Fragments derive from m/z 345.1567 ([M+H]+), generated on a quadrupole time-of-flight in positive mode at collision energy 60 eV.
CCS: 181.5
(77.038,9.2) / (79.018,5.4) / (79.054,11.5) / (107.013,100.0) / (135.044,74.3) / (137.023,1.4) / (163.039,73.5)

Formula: C17H20N4O4
Precursor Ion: C17H21N4O4+
Groups: amide; methoxy; benzene ring; pyrrolidine
Smiles: COC1CN(C(=O)c2ccc3c(c2)OCCO3)CC1c1cn(C)nn1
